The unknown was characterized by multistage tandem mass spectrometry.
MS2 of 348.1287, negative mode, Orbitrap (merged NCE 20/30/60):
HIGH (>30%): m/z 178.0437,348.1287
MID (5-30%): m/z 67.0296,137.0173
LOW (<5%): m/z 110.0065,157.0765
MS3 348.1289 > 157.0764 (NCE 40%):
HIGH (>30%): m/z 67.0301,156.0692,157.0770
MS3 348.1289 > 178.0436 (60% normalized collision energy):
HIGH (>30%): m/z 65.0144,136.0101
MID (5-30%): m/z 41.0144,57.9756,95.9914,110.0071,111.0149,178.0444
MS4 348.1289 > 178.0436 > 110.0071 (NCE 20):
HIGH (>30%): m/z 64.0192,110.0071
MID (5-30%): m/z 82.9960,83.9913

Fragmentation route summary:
C19H18N5S- -(C9H9N3S)-> C10H9N2-
C19H18N5S- -(C11H10N2)-> C8H8N3S-
{"adduct": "[M-H]-", "formula": "C19H19N5S", "smiles": "Cc1nc(NCc2ccccc2Cn2ccnc2)c2c(C)csc2n1"}
